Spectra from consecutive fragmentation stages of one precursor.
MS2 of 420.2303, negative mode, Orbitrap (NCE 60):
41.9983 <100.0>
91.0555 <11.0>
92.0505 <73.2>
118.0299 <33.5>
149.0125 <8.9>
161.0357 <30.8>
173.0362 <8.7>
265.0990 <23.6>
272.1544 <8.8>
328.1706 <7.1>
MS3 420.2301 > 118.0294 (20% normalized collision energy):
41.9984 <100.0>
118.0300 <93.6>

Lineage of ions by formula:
C25H30N3O3- -(C18H26N2O2)-> C7H4NO-
ADDUCT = [M-H]-
FORMULA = C25H31N3O3
SMILES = O=C(NCCc1ccccc1)c1ccc(NC(=O)N2CCC(C3CCOCC3)C2)cc1
